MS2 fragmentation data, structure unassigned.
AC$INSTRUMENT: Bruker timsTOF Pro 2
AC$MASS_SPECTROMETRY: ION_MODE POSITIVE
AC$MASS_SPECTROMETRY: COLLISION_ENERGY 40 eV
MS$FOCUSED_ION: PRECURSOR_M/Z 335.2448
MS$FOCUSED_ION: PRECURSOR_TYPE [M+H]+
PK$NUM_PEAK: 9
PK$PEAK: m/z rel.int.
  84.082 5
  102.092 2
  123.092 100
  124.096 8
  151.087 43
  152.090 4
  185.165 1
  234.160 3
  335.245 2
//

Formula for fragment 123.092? C7H11N2+
Which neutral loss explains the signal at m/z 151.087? C10H20N2O
Formula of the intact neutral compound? C18H30N4O2
Can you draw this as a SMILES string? Cc1nn(C)c(C)c1CC(=O)N1CCC(N2CCOC(C)C2)CC1
Chemical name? 1-[4-(2-methylmorpholin-4-yl)piperidin-1-yl]-2-(1,3,5-trimethyl-1H-pyrazol-4-yl)ethan-1-one
